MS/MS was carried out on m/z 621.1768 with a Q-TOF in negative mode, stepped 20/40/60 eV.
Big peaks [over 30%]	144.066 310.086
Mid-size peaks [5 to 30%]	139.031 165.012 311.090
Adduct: [2M-H]-
Formula: C15H18ClNO4
Groups: carboxylic acid, amide, benzene ring, morpholine, aryl chloride
Smiles: Cc1cccc(Cl)c1CC(=O)N1CCOC(CC(=O)O)C1
Name: 2-{4-[2-(2-chloro-6-methylphenyl)acetyl]morpholin-2-yl}acetic acid
